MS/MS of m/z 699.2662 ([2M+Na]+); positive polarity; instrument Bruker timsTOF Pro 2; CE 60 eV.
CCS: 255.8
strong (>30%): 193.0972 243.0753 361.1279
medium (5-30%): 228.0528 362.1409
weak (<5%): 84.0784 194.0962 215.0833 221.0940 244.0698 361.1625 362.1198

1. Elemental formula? C18H18N4O3
2. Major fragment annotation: 361.1279 C18H18N4NaO3+; 193.0972 C10H13N2O2+
3. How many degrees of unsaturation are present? 12
4. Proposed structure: Cc1cc(C(=O)N2CCCCC2c2nc(-c3ccccc3)no2)on1
5. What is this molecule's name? 1-(3-methyl-1,2-oxazole-5-carbonyl)-2-(3-phenyl-1,2,4-oxadiazol-5-yl)piperidine
